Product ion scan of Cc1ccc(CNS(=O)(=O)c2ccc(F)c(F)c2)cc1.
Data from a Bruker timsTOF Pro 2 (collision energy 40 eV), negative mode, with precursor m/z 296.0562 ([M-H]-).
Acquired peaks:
64.9707 ... 3% HO2S-
87.0118 ... 3%
93.0147 ... 9% C6H2F-
113.0208 ... 100% C6H3F2-
129.0159 ... 8%
159.9804 ... 3% C6H2F2OS-
176.9827 ... 19% C6H3F2O2S-
184.0435 ... 2% C8H10NO2S-
